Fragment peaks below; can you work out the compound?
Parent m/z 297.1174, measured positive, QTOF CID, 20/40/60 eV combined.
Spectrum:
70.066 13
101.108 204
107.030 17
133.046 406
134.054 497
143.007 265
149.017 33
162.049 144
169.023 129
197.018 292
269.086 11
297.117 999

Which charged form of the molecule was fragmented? [M+H]+. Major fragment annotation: 197.018 C10H7ClFO+; 143.007 C7H5ClF+; 134.054 C9H7F+; 133.046 C9H6F+; 101.108 C5H13N2+. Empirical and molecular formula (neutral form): C15H18ClFN2O. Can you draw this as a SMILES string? CN(C(=O)C1CC1c1c(F)cccc1Cl)C1CCNC1. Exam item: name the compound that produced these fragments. 2-(2-chloro-6-fluorophenyl)-N-methyl-N-(pyrrolidin-3-yl)cyclopropane-1-carboxamide.
